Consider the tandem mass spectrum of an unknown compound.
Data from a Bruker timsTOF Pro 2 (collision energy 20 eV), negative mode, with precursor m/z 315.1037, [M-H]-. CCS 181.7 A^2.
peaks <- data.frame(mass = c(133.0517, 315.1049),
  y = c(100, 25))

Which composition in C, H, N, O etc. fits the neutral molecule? C14H16N6OS. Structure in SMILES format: c1(C)csc(C(C)(C)NC(=O)Nc2nnc3ccccn23)n1. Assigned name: 3-[2-(4-methyl-1,3-thiazol-2-yl)propan-2-yl]-1-{[1,2,4]triazolo[4,3-a]pyridin-3-yl}urea.
